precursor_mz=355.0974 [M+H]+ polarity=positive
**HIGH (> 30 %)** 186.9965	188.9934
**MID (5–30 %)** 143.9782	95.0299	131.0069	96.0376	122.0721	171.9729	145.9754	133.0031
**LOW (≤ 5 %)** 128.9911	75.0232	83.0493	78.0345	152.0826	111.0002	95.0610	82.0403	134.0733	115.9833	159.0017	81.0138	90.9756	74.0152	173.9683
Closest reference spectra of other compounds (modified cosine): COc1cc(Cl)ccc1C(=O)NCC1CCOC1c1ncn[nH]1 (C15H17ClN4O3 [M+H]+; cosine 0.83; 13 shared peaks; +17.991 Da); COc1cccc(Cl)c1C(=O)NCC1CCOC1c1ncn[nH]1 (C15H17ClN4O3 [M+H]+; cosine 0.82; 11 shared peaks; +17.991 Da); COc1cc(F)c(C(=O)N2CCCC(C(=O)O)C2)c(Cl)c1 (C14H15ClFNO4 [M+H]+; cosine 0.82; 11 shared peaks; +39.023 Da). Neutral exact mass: 354.0895. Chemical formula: C15H16ClFN4O3. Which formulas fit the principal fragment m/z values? 186.9965 C8H5ClFO2+, 131.0069 C6H5ClF+, 95.0299 C6H4F+. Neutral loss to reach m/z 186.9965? C7H12N4O. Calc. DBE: 9. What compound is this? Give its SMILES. COc1cc(F)c(C(=O)NCC2CCOC2c2ncn[nH]2)c(Cl)c1. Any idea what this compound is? 2-chloro-6-fluoro-4-methoxy-N-{[(2S,3S)-2-(1H-1,2,4-triazol-5-yl)oxolan-3-yl]methyl}benzamide. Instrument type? Bruker timsTOF Pro 2. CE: 60 eV. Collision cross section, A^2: 177.8.
